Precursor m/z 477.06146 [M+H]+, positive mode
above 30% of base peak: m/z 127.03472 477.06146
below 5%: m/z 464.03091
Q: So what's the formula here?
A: C22H19BrF2N2O3
Q: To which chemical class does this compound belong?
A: Benzenoids > Benzene and substituted derivatives > Benzoic acids and derivatives
Q: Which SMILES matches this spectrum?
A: CNC(=O)c1ccc(C)c(-n2c(C)cc(OCc3ccc(F)cc3F)c(Br)c2=O)c1
Q: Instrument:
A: Orbitrap ID-X
Q: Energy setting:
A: NCE 20%
